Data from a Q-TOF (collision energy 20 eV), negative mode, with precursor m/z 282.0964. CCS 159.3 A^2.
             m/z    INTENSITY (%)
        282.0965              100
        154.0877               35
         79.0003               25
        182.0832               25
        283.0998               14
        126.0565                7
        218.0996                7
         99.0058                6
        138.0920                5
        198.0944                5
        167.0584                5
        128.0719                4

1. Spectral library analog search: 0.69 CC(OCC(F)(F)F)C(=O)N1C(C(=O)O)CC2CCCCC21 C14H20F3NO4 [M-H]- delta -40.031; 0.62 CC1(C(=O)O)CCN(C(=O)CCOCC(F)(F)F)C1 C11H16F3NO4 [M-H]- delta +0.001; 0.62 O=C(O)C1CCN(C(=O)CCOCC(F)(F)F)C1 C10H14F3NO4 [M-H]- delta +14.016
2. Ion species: [M-H]-
3. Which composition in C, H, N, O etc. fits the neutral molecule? C11H16F3NO4
4. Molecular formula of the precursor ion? C11H15F3NO4-
5. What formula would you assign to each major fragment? 154.0877 C8H12NO2-; 126.0565 C6H8NO2-; 79.0003 C2HF2O-
6. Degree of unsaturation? 3
7. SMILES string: CC(OCC(F)(F)F)C(=O)N1CCCCC1C(=O)O
